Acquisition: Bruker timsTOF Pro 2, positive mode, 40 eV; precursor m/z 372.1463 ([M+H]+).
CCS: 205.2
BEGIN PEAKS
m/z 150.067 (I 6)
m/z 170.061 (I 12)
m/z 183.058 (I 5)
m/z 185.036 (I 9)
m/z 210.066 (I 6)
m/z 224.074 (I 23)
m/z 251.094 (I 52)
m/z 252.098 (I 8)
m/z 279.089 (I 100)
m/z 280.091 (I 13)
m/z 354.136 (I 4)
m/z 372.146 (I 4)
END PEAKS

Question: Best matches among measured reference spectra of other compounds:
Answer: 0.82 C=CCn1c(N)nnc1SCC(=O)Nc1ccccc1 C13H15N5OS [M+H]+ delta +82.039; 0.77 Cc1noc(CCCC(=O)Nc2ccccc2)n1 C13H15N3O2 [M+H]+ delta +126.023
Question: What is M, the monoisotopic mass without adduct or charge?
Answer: 371.1382
Question: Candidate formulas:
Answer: C21H17N5O2 (+2.2 ppm), C16H17F4N5O (+5.7 ppm), C14H26FNO7S (-6.4 ppm), C14H22N5O5P (+8.5 ppm); 79 CHNOPSFCl formulas within 10 ppm
Question: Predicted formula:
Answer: C21H17N5O2
Question: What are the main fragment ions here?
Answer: 354.136 C21H16N5O+; 279.089 C15H11N4O2+; 251.094 C14H11N4O+; 224.074 C14H10NO2+
Question: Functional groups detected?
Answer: amide, benzene ring, pyridine
Question: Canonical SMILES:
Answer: Cc1nc2ccc(NC(=O)c3cccc(C(=O)Nc4ccccc4)c3)cn2n1
